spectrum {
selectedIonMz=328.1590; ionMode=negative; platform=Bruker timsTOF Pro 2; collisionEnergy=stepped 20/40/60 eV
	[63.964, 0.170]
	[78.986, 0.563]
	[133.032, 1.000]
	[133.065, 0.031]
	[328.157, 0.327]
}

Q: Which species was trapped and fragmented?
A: [M-H]-
Q: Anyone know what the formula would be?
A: C16H27NO4S
Q: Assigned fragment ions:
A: 133.032 C5H9O2S-; 78.986 CH3O2S-; 63.964 O2S-
Q: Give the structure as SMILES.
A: CS(=O)(=O)C1(C(=O)NCC2CCC3(CCCCC3)O2)CCC1
